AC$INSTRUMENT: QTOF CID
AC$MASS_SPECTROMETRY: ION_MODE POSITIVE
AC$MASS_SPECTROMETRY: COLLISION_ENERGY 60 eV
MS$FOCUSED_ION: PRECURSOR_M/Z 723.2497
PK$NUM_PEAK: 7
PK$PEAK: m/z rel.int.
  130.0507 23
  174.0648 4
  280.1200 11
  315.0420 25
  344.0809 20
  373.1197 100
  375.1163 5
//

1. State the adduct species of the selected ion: [2M+Na]+
2. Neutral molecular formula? C17H22N2O4S
3. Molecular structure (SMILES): CCOc1cc(S(=O)(=O)Nc2ncccc2C)c(OCC)cc1C
